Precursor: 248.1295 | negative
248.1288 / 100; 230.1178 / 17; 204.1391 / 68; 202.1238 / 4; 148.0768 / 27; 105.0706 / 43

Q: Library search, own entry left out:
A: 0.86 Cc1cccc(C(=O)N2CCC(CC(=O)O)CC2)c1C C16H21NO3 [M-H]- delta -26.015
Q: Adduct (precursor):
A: [M-H]-
Q: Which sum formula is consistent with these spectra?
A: C14H19NO3
Q: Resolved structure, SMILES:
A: Cc1cccc(C)c1C(=O)NCC(C)CC(=O)O
Q: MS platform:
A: Bruker timsTOF Pro 2
Q: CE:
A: 20 eV
Q: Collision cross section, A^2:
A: 162.8
